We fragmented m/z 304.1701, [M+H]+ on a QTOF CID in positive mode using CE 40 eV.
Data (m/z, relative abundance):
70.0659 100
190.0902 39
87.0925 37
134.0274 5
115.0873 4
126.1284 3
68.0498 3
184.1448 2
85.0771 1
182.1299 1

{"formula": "C13H25N3O3S", "smiles": "C1CNCCN1C(=O)C1CCCN1S(=O)(=O)CC(C)C", "name": "1-[1-(2-methylpropanesulfonyl)pyrrolidine-2-carbonyl]piperazine"}
